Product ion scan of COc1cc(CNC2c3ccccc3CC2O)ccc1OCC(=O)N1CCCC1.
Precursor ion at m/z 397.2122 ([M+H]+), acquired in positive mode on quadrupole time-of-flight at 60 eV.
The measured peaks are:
84.0808: 999;
112.0760: 217;
70.0653: 68
Collision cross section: 193.8
